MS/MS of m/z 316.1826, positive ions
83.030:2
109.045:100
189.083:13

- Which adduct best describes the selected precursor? [M+H]+
- What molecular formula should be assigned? C18H22FN3O
- Proposed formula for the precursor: C18H23FN3O+
- Annotate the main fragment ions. 189.083 C11H10FN2+; 109.045 C7H6F+
- What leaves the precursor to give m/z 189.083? C7H13NO
- Structure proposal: Fc1ccc(Cn2cc(CN3CCOCC34CCC4)cn2)cc1
- Instrument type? Bruker timsTOF Pro 2
- Collision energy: 40 eV
- CCS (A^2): 179.1
